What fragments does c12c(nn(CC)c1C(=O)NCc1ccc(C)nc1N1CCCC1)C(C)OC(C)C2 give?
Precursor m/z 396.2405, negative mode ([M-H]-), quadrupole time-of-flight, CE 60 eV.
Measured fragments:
Major [30-100%]: 107.0605 [C6H7N2-]
Moderate [5-30%]: 325.1793 / 151.0862 [C8H11N2O-]
Collision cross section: 206.4
